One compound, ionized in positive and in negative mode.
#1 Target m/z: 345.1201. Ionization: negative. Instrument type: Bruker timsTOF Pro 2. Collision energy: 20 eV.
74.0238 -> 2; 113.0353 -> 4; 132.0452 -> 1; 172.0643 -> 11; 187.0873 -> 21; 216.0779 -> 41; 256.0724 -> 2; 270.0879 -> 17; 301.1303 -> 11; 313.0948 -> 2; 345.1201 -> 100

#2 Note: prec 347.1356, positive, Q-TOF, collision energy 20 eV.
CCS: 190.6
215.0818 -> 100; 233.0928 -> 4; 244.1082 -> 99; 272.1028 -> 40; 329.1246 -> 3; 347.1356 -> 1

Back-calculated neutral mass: 346.1274 from 345.1201 as [M-H]-; 346.1283 from 347.1356 as [M+H]+.
Empirical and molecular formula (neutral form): C16H18N4O5. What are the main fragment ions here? from the [M+H]+ precursor, 329.1246 C16H17N4O4+, 272.1028 C14H14N3O3+, 244.1082 C13H14N3O2+, 215.0818 C12H11N2O2+. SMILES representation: COc1ccc(C)cc1-n1ccc(C(=O)NCC(=O)NCC(=O)O)n1.
